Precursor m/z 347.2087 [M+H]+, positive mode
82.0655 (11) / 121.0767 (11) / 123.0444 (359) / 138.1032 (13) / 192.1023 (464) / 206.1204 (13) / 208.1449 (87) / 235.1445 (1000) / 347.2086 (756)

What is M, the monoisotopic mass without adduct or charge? 346.2005
Based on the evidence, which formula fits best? C18H26N4O3
Give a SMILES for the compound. Cc1cc(C(=O)NC2CCN(Cc3noc(C(C)C)n3)CC2)c(C)o1
Instrument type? Bruker timsTOF Pro 2
Which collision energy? 20 eV
Collision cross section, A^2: 190.1
